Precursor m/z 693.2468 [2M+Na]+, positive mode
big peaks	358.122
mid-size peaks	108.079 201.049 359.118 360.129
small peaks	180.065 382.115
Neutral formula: C16H21N3O3S. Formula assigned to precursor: C32H42N6NaO6S2+. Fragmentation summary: 108.079 C5H11NNa+. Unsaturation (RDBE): 8. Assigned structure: Cc1c(C(=O)NC(C)(CCC)C(=O)O)sc2nc(C)nc(C)c12. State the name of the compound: 2-methyl-2-({2,4,5-trimethylthieno[2,3-d]pyrimidin-6-yl}formamido)pentanoic acid. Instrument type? Bruker timsTOF Pro 2. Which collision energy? stepped 20/40/60 eV. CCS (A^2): 254.4.
